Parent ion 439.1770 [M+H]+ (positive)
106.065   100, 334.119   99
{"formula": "C26H22N4O3", "fragments": "334.119 C19H16N3O3+; 106.065 C7H8N+", "smiles": "Cc1noc(C)c1-c1cnc2c(-c3ccc(C(=O)O)cc3)cn(C(C)c3ccccn3)c2c1", "instrument": "Orbitrap ID-X", "collision_energy": "NCE 45%"}
